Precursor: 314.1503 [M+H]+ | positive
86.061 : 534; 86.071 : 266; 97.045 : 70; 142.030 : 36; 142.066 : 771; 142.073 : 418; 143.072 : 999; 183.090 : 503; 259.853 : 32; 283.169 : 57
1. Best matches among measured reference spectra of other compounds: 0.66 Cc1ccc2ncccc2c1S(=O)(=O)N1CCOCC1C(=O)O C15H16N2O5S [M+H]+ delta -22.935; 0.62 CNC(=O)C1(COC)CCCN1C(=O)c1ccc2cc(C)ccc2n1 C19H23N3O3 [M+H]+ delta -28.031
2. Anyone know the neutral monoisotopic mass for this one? 313.1426
3. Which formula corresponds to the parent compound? C17H19N3O3
4. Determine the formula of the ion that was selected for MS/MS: C17H20N3O3+
5. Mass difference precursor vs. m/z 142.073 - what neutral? C11H10NO
6. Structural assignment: CC(=O)N1CCOCC1C(=O)NCc1ccc2ncccc2c1
7. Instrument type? Bruker timsTOF Pro 2
8. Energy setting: 40 eV
9. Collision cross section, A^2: 200.5
